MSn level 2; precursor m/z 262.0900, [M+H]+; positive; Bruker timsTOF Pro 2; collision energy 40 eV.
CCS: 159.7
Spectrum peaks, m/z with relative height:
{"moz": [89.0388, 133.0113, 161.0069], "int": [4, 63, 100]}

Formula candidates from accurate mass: C14H15NO2S (+1.4 ppm), C9H15F4NOS (+6.4 ppm), C11H14ClF2N3 (-6.5 ppm); 20 CHNOPSFCl formulas within 10 ppm. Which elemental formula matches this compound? C14H15NO2S. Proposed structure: O=C(c1ccc2sccc2c1)N1CCC(O)CC1. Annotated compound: 1-(1-benzothiophene-5-carbonyl)piperidin-4-ol.
